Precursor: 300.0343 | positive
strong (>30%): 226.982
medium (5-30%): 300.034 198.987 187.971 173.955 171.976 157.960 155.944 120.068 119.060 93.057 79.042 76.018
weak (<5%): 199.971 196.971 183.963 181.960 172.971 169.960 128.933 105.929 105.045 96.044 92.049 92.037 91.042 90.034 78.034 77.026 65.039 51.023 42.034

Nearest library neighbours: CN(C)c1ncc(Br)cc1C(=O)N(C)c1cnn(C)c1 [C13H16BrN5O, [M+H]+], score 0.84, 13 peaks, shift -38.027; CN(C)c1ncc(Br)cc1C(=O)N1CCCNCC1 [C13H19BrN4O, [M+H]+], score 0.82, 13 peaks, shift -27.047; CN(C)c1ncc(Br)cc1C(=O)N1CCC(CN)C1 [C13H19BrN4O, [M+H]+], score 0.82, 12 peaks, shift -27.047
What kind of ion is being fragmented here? [M+H]+
Mass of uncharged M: 299.0269
Give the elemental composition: C11H14BrN3O2
Looking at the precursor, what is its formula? C11H15BrN3O2+
Assign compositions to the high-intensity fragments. 226.982 C8H8BrN2O+; 198.987 C7H8BrN2+; 157.960 C5H5BrN+; 155.944 C5H3BrN+; 119.060 C7H7N2+
Best-matching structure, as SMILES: CN(C)c1ncc(Br)cc1C(=O)N1CC(O)C1
Instrument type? Orbitrap ID-X, MSn scans merged into one pseudo-MS2
Collision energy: stepped or merged NCE 20/30/40/60
